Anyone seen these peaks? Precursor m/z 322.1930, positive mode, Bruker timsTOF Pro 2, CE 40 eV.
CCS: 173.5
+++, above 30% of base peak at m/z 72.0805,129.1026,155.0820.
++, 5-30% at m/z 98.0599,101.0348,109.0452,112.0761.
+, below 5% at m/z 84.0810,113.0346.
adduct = [M+H]+
formula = C17H24FN3O2
smiles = CC(C)(CNC(=O)NCC(=O)N1CCCC1)c1cccc(F)c1
